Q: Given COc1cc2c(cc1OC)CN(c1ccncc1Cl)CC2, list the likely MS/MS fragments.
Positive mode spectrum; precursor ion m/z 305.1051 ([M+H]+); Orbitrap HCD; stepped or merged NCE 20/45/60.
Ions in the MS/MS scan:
+++ (30-100%): 141.0212 [C6H6ClN2+],305.1050 [C16H18ClN2O2+]
++ (5-30%): 177.0909 [C11H13O2+]
+ (0-5%): 114.0103 [C5H5ClN+],129.0212 [C5H6ClN2+],146.0724,162.0674,165.0908 [C10H13O2+],289.0743 [C15H14ClN2O2+]
